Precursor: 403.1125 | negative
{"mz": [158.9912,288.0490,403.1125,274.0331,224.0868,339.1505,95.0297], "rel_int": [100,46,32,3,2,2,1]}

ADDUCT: [M-H]-
CANDIDATE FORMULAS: C13H16ClF3N10 (-0.6 ppm), C20H21FN2O4S (-2.1 ppm), C14H21ClN6O6 (-3.3 ppm), C18H20F4N2O2S (+4.0 ppm), C10H16F4N8O5 (+4.4 ppm); 93 CHNOPSFCl formulas within 5 ppm
FORMULA: C20H21FN2O4S
PRECURSOR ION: C20H20FN2O4S-
SMILES: c1ccc2c(c1)c(S(=O)(=O)c1ccc(F)cc1)cn2CC(=O)NCCCOC
INSTRUMENT: Orbitrap ID-X
COLLISION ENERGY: NCE 20%
